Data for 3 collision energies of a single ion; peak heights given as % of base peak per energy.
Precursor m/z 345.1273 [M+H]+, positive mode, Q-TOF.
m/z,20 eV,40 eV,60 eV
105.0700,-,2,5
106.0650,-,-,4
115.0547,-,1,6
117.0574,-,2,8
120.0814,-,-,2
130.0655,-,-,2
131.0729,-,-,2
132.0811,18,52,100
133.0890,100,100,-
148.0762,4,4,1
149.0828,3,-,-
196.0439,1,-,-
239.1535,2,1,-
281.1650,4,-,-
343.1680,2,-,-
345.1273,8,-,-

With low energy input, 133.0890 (C9H11N+) is the prominent product ion; with high energy input, 132.0811 (C9H10N+) is.
Q: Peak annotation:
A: 133.0890 C9H11N+, 132.0811 C9H10N+
Q: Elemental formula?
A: C18H20N2O3S
Q: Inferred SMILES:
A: CC(=O)Nc1cc(S(=O)(=O)Nc2ccc3c(c2)CCC3)ccc1C
